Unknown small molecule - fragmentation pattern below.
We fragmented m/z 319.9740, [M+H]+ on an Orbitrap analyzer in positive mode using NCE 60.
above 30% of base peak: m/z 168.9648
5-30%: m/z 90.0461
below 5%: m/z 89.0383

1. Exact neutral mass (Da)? 318.9666
2. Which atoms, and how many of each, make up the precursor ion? C14H11BrNOS+
3. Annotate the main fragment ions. 168.9648 C7H6Br+, 90.0461 C7H6+, 89.0383 C7H5+
4. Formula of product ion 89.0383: C7H5+
5. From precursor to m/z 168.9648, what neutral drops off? C7H5NOS
6. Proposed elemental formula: C14H10BrNOS
7. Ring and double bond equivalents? 10
8. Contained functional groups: thioether; benzene ring; aryl bromide
9. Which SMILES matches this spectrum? Brc1ccc(CSc2nc3ccccc3o2)cc1
